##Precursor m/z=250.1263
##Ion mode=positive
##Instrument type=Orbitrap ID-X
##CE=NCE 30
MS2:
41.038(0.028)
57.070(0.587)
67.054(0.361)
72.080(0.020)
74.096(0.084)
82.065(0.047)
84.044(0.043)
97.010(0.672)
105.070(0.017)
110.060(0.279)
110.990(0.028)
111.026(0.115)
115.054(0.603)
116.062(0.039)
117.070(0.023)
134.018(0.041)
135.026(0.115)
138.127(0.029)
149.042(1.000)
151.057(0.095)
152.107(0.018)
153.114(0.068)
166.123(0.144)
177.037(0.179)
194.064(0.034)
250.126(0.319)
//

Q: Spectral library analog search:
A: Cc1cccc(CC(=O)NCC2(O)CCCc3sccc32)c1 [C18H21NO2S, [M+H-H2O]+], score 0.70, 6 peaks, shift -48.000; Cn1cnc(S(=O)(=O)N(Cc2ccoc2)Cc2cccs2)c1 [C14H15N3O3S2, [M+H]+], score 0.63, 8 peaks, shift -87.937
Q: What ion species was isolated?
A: [M+H]+
Q: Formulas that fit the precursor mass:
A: C14H19NOS (+1.2 ppm), C11H20FNO2S (-3.4 ppm), C9H14F3N5 (-4.4 ppm)
Q: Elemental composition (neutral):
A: C14H19NOS
Q: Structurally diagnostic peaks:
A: 57.070 = butyl cation
Q: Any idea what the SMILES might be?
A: C(NC(=O)C=CC=CCc1cccs1)C(C)C
Q: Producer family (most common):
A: Asteraceae
